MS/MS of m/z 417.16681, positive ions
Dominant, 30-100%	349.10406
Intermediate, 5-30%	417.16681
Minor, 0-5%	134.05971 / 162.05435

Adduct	[M+H]+
Neutral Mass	416.1597
Formula	C22H20N6O3
Precursor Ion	C22H21N6O3+
Fragments	349.10406 C17H13N6O3+, 162.05435 C9H8NO2+
Rdbe	16
Smiles	O=C1COc2ccccc2N1Cc1nc(-c2ccc3c(c2)nnn3C2CCCC2)no1
Instrument	Orbitrap ID-X
Collision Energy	NCE 30
